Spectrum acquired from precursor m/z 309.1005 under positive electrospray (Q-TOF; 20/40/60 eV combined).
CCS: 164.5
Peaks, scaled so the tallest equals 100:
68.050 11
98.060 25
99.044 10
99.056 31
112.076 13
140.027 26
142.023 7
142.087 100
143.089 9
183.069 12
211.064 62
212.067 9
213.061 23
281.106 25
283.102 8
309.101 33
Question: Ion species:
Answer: [M+H]+
Question: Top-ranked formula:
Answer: C15H17ClN2O3
Question: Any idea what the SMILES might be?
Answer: O=C1NCCN(C(=O)C2CCOC2)C1c1ccccc1Cl
